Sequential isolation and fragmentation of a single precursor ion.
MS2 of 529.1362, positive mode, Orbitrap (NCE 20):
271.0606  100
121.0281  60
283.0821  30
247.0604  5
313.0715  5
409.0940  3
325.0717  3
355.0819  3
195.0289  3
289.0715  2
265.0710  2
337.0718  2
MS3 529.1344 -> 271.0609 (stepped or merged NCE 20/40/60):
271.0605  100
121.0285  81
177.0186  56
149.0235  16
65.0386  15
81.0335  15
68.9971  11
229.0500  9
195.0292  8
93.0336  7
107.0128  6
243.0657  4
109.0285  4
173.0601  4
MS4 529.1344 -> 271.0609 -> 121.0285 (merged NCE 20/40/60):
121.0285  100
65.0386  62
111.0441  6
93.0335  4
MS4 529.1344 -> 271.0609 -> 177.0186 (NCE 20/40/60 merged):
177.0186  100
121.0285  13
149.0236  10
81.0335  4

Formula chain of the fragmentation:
C26H25O12+ -(C11H14O7)-> C15H11O5+ -(C8H6O3)-> C7H5O2+
C26H25O12+ -(C11H14O7)-> C15H11O5+ -(C6H6O)-> C9H5O4+
So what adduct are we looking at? [M+H]+. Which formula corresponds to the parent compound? C26H24O12. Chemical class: Organic oxygen compounds > Organooxygen compounds > Carbohydrates and carbohydrate conjugates. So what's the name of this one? 3-[2-O-(4-Hydroxybenzoyl)-beta-D-glucopyranosyl]-2,4,4',6-tetrahydroxybenzophenone. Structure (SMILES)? O=C(OC1C(c2c(O)cc(O)c(C(=O)c3ccc(O)cc3)c2O)OC(CO)C(O)C1O)c1ccc(O)cc1.
